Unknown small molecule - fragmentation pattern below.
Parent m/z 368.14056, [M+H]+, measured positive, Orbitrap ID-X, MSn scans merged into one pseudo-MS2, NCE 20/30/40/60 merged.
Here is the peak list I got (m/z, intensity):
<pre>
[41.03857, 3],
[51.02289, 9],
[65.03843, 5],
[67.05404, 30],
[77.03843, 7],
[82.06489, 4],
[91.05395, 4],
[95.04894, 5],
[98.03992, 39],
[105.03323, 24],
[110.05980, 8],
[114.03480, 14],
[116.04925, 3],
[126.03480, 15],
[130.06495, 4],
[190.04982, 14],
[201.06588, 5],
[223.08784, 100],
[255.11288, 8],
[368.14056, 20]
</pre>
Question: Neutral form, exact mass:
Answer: 367.1332
Question: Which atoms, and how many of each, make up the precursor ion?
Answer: C20H19FN3O3+
Question: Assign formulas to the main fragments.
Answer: 223.08784 C11H12FN2O2+; 98.03992 C5H5FN+; 67.05404 C5H7+
Question: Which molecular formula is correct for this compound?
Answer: C20H18FN3O3
Question: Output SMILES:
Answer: O=C(c1cc(-c2ccccc2)on1)N1CCC(COc2ccc(F)cn2)C1
